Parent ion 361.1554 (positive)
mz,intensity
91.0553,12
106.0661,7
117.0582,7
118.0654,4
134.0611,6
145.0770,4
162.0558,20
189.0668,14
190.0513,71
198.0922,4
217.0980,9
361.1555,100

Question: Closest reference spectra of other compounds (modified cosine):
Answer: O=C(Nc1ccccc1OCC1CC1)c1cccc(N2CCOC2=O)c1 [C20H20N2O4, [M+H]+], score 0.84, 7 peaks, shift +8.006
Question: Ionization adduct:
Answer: [M+H]+
Question: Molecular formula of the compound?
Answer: C22H20N2O3
Question: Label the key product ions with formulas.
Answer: 217.0980 C12H13N2O2+; 198.0922 C13H12NO+; 190.0513 C10H8NO3+; 189.0668 C10H9N2O2+; 162.0558 C9H8NO2+; 134.0611 C8H8NO+; 117.0582 C8H7N+; 106.0661 C7H8N+
Question: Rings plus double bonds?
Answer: 14
Question: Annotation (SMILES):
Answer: CCN(C(=O)c1cccc(N2CCOC2=O)c1)c1cccc2ccccc12
Question: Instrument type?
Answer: Bruker timsTOF Pro 2
Question: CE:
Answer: 20/40/60 eV combined
Question: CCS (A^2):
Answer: 182.8
